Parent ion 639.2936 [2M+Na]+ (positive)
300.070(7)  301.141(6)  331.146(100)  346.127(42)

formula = C16H21FN2O3
instrument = Bruker timsTOF Pro 2
collision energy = stepped 20/40/60 eV
ccs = 248.7
